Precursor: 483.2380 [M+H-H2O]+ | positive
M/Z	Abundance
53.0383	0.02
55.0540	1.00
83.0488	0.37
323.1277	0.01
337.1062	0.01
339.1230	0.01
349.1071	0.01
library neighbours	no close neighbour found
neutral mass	500.2410
formula	C28H36O8
precursor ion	C28H35O7+
fragments	83.0488 C5H7O+, 55.0540 C4H7+
smiles	CC=C(C)C(=O)Oc1c(OC)c(OC)cc2c1-c1c(cc(OC)c(OC)c1OC)CC(C)(O)C(C)C2
main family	Schisandraceae
instrument	Orbitrap ID-X
collision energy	NCE 60
